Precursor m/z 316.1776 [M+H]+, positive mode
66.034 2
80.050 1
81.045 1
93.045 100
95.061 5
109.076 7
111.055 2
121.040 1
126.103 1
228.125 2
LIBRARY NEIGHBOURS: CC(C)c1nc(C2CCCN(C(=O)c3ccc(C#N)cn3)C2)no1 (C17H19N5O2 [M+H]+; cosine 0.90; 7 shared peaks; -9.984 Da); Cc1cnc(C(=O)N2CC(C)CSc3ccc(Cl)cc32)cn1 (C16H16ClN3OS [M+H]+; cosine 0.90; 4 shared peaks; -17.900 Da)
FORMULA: C16H21N5O2
FRAGMENTS: 109.076 C6H9N2+, 95.061 C5H7N2+, 93.045 C5H5N2+
SMILES: Cc1cnc(C(=O)N2CCCC(c3noc(C(C)C)n3)C2)cn1
INSTRUMENT: Bruker timsTOF Pro 2
COLLISION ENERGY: 60 eV
CCS: 174.6
